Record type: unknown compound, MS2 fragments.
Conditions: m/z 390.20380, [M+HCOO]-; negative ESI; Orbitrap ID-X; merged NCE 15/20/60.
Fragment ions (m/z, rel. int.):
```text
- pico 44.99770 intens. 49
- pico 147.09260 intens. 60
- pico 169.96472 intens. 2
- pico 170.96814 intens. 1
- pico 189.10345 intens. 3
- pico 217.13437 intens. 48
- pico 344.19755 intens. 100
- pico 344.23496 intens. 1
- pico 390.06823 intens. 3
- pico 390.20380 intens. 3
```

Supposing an [M+HCOO]- ion, M works out to 390.20380 - 44.9982 = 345.2056 Da.
Mass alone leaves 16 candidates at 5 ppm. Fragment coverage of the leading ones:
C12H27N9OS -1.0 ppm, 80%
C19H27N3O3 +1.0 ppm, 80%
C17H29F2N3S +1.7 ppm, 80%
Fragment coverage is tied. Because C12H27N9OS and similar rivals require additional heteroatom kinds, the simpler C19H27N3O3 is chosen (+1.0 ppm; RDBE 8).
Interpretation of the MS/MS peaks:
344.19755 C19H26N3O3-, loss of formic acid from the adduct (CH2O2)
217.13437 C13H17N2O-, loss of C7H11NO4
147.09260 C9H11N2-, loss of C11H17NO5
Fragment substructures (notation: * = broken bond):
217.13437 *Nc1ccc2c(c1)N(C(=O)C(C)C)CCC2
147.09260 *Nc1ccc2c(c1)N(*)CCC2
ID: CC(C)C(=O)N1CCCc2ccc(NC(=O)NCC3CCCO3)cc21  FORMULA: C19H27N3O3
Stereochemical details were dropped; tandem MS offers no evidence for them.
